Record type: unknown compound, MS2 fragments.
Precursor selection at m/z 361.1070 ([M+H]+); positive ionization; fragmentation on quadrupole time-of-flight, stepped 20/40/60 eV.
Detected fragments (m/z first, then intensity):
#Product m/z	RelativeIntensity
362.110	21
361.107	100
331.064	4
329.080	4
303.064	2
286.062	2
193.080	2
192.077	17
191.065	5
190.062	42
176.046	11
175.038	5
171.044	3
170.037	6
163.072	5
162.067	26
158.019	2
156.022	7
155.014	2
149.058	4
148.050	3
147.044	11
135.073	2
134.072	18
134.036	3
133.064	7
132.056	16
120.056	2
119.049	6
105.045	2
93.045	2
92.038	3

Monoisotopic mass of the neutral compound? 360.0989. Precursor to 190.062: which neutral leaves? C8H10ClNO. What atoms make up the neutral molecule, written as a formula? C17H17ClN4O3. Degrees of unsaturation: 11. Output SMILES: CN(C(=O)c1cnc2c(cnn2C)c1OC)c1ccc(OC)c(Cl)c1.
